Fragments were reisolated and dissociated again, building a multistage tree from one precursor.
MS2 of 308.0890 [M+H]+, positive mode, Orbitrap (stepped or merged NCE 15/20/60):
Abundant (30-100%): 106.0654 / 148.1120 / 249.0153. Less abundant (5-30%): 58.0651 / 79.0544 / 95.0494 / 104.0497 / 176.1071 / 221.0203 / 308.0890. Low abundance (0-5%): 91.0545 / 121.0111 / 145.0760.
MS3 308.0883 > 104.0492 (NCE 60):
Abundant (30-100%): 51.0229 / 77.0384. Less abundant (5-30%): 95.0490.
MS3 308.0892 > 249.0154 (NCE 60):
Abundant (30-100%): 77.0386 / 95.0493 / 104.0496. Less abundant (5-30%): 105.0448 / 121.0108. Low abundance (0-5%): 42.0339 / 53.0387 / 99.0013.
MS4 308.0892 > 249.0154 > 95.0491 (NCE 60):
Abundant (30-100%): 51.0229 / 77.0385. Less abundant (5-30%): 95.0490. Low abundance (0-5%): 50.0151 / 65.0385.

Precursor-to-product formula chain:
C14H18N3OS2+ -(C7H12N2OS2)-> C7H6N+
C14H18N3OS2+ -(C3H9N)-> C11H9N2OS2+
FORMULA	C14H17N3OS2
SMILES	Cc1nnc(SC(C(=O)NC(C)C)c2ccccc2)s1
